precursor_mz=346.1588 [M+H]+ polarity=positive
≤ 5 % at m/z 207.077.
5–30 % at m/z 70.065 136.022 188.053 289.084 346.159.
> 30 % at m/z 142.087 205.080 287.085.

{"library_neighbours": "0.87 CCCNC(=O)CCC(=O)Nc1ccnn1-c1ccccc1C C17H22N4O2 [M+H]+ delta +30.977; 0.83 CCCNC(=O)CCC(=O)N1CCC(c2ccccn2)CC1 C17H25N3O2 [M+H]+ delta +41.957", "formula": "C18H23N3O2S", "fragments": "287.085 C15H15N2O2S+, 205.080 C11H13N2S+, 188.053 C11H10NS+, 142.087 C7H12NO2+, 136.022 C7H6NS+", "diagnostic_ions": "70.065 = pyrrolinium (proline/pyrrolidine immonium)", "smiles": "CCCNC(=O)CCC(=O)N1CCCC1c1nc2ccccc2s1", "name": "4-[2-(1,3-benzothiazol-2-yl)pyrrolidin-1-yl]-4-oxo-N-propylbutanamide", "instrument": "Bruker timsTOF Pro 2", "collision_energy": "20 eV", "ccs": "179.2"}
